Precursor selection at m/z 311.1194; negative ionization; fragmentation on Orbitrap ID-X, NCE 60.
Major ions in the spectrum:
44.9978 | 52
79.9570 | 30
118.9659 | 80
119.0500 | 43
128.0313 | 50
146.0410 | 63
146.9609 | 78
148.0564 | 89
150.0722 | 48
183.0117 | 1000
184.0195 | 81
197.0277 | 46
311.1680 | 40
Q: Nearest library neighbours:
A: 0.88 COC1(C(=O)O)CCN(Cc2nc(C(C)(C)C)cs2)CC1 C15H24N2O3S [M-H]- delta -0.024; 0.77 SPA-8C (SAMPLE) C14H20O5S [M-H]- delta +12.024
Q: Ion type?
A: [M-H]-
Q: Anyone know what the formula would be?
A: C18H17FN2O2
Q: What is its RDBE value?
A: 11
Q: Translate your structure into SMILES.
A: O=C(c1ccc(C2CC2)[nH]c1=O)N1CCCc2cc(F)ccc21
